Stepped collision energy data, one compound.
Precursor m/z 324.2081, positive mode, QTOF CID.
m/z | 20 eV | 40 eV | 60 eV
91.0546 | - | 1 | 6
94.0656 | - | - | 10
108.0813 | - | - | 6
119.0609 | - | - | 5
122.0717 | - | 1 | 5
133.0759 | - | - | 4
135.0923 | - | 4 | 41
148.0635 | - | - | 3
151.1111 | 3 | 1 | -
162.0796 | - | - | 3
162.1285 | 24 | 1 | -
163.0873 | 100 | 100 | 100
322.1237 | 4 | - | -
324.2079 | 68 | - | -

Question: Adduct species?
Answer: [M+H]+
Question: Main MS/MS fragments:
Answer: 163.0873 C9H11N2O+; 162.1285 C11H16N+; 135.0923 C8H11N2+; 94.0656 C6H8N+
Question: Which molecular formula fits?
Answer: C20H25N3O
Question: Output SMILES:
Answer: C(c1ccccc1)C1CCCN1C(=O)Nc1c(C)cc(C)nc1C
